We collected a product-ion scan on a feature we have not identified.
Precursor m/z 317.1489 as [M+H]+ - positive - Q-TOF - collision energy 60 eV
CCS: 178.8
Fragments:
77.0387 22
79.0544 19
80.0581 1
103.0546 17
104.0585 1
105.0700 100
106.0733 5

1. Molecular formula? C17H20N2O4
2. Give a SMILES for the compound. CCOC(=O)CN(Cc1ccc(C)cc1)C(=O)c1cc(C)on1
